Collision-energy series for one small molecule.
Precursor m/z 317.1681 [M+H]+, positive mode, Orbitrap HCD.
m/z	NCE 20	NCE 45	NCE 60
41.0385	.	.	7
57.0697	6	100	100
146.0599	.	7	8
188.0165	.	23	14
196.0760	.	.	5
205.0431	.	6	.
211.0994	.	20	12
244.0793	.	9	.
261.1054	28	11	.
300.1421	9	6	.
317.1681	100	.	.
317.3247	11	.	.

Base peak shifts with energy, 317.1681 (C18H25N2OS+) first, then 57.0697 (C4H9+) at the top of the ramp.
FRAGMENTS	261.1054 C14H17N2OS+; 188.0165 C10H6NOS+; 57.0697 C4H9+
FORMULA	C18H24N2OS
CLASS	Phenylpropanes
SMILES	CC(C)(C)c1cc(C=C(C#N)C(N)=S)cc(C(C)(C)C)c1O
NAME	Tyrphostin AG 879
